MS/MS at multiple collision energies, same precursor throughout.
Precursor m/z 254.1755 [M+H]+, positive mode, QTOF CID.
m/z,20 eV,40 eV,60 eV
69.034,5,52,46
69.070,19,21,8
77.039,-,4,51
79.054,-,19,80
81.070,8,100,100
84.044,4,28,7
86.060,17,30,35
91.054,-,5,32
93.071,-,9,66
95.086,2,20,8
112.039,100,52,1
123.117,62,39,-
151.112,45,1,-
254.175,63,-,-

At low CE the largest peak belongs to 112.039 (C5H6NO2+); by high CE, 81.070 (C6H9+) is largest.
What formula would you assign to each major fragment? 151.112 C10H15O+, 123.117 C9H15+, 112.039 C5H6NO2+, 95.086 C7H11+, 93.071 C7H9+, 91.054 C7H7+, 86.060 C4H8NO+, 84.044 C4H6NO+. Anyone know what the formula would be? C14H23NO3. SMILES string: CC(C)=CC1C(C(=O)NCCCC(=O)O)C1(C)C.
